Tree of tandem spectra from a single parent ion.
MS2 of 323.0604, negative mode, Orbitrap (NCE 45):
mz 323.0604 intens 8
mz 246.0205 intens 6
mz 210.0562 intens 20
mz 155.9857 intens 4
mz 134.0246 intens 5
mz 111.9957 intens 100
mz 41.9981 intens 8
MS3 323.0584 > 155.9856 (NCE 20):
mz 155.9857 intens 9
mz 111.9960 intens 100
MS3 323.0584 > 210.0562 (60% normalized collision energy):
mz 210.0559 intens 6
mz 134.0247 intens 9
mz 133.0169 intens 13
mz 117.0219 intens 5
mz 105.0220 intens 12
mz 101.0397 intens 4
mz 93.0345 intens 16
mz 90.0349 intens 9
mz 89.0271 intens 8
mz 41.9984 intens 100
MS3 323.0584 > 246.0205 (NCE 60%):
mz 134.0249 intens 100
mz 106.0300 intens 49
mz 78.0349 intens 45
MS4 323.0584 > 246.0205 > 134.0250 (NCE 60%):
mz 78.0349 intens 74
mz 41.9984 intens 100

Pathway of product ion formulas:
C18H12ClN2O2- -(C5H4ClN)-> C13H8NO2-
C18H12ClN2O2- -(C6H5)-> C12H7ClN2O2- -(C5H3ClN)-> C7H4NO2-
How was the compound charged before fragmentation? [M-H]-. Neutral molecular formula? C18H13ClN2O2. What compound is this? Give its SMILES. c1cccc(Oc2ccc(NC(=O)c3ccnc(Cl)c3)cc2)c1.
